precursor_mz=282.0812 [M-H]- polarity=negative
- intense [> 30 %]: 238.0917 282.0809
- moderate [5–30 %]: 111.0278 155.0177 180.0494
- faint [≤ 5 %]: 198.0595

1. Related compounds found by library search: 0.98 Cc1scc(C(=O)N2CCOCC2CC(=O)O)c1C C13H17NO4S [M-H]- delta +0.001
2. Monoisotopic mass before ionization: 283.0878
3. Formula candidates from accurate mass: C13H17NO4S (+2.3 ppm), C8H12F3N5O3 (-2.6 ppm), C9H16F2N3O3P (-4.4 ppm), C8H18ClN5O2S (+5.3 ppm); 25 CHNOPSFCl formulas within 10 ppm
4. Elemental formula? C13H17NO4S
5. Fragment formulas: 238.0917 C12H16NO2S-; 198.0595 C9H12NO2S-; 180.0494 C9H10NOS-; 111.0278 C6H7S-
6. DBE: 6
7. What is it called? 2-[4-(2,5-dimethylthiophene-3-carbonyl)morpholin-3-yl]acetic acid
8. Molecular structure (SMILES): Cc1cc(C(=O)N2CCOCC2CC(=O)O)c(C)s1
9. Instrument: Bruker timsTOF Pro 2
10. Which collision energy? 20 eV
11. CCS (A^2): 166.8
